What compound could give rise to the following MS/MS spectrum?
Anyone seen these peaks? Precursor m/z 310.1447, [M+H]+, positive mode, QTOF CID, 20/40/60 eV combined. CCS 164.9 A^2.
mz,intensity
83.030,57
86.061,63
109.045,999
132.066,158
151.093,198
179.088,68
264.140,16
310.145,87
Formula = C16H20FNO4
Smiles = CC(CCc1ccccc1F)C(=O)N1CCOC(C(=O)O)C1
